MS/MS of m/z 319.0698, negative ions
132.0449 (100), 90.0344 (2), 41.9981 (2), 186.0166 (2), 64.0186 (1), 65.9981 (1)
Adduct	[M-H]-
Neutral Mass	320.0773
Formula	C16H11F3N2O2
Fragments	132.0449 C8H6NO-
Smiles	Cc1ccc2oc(C(=O)Nc3ccc(C(F)(F)F)cc3)cc2n1
Instrument	Orbitrap ID-X
Collision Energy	NCE 60%
